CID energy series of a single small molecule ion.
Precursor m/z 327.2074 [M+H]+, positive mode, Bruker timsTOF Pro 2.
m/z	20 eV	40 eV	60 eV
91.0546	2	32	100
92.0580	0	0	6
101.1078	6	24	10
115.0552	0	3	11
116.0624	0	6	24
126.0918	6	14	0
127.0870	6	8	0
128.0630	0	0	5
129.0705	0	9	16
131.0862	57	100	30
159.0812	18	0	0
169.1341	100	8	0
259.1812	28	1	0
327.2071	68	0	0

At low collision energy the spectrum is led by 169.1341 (C9H17N2O+); at high energy, 91.0546 (C7H7+) takes over.
Peak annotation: 259.1812 C16H23N2O+; 169.1341 C9H17N2O+; 159.0812 C11H11O+; 131.0862 C10H11+; 129.0705 C10H9+; 126.0918 C7H12NO+; 116.0624 C9H8+; 115.0552 C9H7+
Which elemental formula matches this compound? C20H26N2O2
Candidate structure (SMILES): O=C(C1CC1)N1CCCN(C(=O)C(c2ccccc2)C2CC2)CC1
